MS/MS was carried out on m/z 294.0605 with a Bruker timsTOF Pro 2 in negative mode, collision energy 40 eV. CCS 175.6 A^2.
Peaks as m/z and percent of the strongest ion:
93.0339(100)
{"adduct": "[M-H]-", "formula": "C14H14FNO3S", "smiles": "O=S(=O)(NCCOc1ccccc1)c1cccc(F)c1"}
